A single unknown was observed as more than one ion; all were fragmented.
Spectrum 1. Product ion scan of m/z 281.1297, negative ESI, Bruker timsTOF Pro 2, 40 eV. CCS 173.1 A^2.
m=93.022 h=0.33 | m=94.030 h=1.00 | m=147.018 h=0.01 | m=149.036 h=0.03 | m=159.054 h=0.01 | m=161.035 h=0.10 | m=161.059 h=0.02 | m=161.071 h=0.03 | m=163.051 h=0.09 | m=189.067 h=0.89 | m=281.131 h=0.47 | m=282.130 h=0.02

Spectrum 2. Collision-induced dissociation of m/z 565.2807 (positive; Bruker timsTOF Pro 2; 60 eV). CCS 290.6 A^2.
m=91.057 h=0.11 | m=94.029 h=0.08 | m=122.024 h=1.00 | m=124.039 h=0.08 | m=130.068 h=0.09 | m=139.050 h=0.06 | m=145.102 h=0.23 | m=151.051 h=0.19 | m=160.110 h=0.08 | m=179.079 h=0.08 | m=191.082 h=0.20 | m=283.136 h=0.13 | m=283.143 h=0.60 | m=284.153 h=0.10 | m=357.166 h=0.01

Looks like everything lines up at 282.1370 from 281.1297 as [M-H]-; 282.1367 from 565.2807 as [2M+H]+ neutral.
1. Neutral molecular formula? C17H18N2O2
2. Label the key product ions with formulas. from the [2M+H]+ precursor, 283.143 C17H19N2O2+; 191.082 C10H11N2O2+; 151.051 C7H7N2O2+; 145.102 C11H13+; 122.024 C6H4NO2+
3. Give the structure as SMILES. O=C(c1cc[nH]c(=O)c1)N1CCCC1Cc1ccccc1
